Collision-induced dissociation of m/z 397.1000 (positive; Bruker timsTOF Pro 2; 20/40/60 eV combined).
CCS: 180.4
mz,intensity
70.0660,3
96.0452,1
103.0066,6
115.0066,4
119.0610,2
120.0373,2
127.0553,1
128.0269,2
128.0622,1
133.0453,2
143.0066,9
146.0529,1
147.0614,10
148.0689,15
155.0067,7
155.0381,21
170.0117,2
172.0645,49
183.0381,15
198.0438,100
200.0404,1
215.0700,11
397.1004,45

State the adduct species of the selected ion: [M+H]+. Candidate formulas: C16H17F5N2O2S (-0.9 ppm), C18H19Cl2FN4O (+1.8 ppm), C24H13F5 (-2.6 ppm), C20H22Cl2O4 (+8.1 ppm), C16H13ClN10O (-8.9 ppm); 210 CHNOPSFCl formulas within 10 ppm. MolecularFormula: C18H19Cl2FN4O. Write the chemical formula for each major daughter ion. 215.0700 C8H12ClN4O+, 198.0438 C8H9ClN3O+, 183.0381 C10H9ClF+, 148.0689 C10H9F+, 147.0614 C10H8F+. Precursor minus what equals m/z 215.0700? C10H8ClF. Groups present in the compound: urea, benzene ring, pyrrolidine, pyrazole, aryl fluoride, aryl chloride. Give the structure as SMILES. O=C(NCC1(c2ccc(F)cc2Cl)CC1)N1CCC(n2cc(Cl)cn2)C1.
